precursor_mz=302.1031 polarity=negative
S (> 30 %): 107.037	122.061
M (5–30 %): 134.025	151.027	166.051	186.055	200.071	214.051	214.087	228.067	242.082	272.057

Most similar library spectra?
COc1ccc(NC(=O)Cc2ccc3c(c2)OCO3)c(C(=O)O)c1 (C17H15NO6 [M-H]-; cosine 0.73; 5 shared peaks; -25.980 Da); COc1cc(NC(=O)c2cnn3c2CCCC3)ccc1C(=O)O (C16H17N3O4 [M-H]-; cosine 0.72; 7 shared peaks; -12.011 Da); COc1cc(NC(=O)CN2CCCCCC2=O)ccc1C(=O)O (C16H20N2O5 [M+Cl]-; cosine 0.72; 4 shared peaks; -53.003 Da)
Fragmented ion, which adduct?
[M-H]-
MONOISOTOPIC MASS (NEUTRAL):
303.1107
Formulas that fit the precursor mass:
C16H17NO5 (-1.0 ppm), C8H21N3O7S (+1.2 ppm), C8H22ClN5O3S (-9.3 ppm); 39 CHNOPSFCl formulas within 10 ppm
Predicted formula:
C16H17NO5
Identify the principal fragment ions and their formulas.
214.051 C12H8NO3-, 134.025 C7H4NO2-, 122.061 C7H8NO-
Substructure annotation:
carboxylic acid, amide, methoxy, benzene ring, furan
Structure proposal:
CCCc1occc1C(=O)Nc1ccc(C(=O)O)c(OC)c1
Which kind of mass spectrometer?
Bruker timsTOF Pro 2
Collision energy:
40 eV
CCS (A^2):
194.9
